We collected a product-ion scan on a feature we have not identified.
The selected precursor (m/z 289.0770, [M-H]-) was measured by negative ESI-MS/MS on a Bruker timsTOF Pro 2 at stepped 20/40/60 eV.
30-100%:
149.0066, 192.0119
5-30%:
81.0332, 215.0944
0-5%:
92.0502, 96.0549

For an [M-H]- ion, the uncharged species has mass 289.0770 + 1.0073 = 290.0843 Da.
Taking C13H14N4O2S from the 47 candidates at 10 ppm (+1.8 ppm error, RDBE 9).
Fragments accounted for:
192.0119 C9H6NO2S-, loss of C4H7N3
149.0066 C8H5OS-, loss of C5H8N4O
Interpreted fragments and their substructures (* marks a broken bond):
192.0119 *C(=O)c1ccccc1SCC(N)=O
The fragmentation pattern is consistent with Cn1ccc(NC(=O)c2ccccc2SCC(N)=O)n1, formula C13H14N4O2S.
